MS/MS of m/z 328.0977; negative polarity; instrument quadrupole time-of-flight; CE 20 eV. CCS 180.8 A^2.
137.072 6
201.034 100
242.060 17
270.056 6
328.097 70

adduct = [M-H]-
neutral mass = 329.1045
formula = C13H19N3O5S
fragments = 270.056 C10H12N3O4S-, 242.060 C9H12N3O3S-, 201.034 C7H9N2O3S-, 137.072 C7H9N2O-
smiles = C=C(C)CC(NS(=O)(=O)c1cnn(C2CCOC2)c1)C(=O)O
